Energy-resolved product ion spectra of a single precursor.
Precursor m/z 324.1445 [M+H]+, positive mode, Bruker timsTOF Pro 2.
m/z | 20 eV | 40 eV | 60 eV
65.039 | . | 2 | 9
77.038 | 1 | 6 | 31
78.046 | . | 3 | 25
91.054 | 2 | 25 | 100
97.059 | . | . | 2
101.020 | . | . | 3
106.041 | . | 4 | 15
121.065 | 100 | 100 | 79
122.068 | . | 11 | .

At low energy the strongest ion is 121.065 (C8H9O+), but at high energy 91.054 (C7H7+) outgrows it.
FRAGMENTS	121.065 C8H9O+, 106.041 C7H6O+, 91.054 C7H7+, 78.046 C6H6+, 77.038 C6H5+
FORMULA	C16H21NO6
SMILES	COc1cccc(COC(C)C(=O)N2CCOCC2C(=O)O)c1
NAME	4-{2-[(3-methoxyphenyl)methoxy]propanoyl}morpholine-3-carboxylic acid
